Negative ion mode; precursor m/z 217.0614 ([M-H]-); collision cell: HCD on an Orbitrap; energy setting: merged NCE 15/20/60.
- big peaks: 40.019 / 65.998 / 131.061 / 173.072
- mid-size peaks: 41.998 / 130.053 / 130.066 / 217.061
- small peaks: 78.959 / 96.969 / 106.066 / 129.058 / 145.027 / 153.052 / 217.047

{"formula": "C11H10N2O3", "smiles": "Cc1ccc(-n2[nH]c(C(=O)O)cc2=O)cc1"}
